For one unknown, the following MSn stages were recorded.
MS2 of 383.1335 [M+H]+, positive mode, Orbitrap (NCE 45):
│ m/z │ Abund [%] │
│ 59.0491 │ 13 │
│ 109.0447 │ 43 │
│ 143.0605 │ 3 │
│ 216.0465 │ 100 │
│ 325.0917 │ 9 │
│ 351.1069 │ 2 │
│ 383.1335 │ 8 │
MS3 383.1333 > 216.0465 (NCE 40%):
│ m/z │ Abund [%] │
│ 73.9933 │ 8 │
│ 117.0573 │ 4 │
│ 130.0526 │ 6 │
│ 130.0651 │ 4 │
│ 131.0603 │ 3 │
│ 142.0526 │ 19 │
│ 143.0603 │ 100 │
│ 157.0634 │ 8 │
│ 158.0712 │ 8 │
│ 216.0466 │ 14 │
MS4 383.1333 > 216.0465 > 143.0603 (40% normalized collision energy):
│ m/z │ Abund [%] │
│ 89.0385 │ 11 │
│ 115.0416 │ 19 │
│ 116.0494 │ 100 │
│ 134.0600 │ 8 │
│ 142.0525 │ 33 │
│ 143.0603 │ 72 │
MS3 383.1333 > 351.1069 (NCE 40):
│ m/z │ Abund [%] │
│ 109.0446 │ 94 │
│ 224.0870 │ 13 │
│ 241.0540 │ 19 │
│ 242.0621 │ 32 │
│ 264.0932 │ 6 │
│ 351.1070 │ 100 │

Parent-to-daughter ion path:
C20H20FN4OS+ -(C10H12FO)-> C10H8N4S+
C20H20FN4OS+ -(CH4O)-> C19H16FN4S+
- Which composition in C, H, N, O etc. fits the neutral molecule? C20H19FN4OS
- Identify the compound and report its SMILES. n1nc(-c2c[nH]c3ccccc23)n(CCOC)c1SCc1ccccc1F
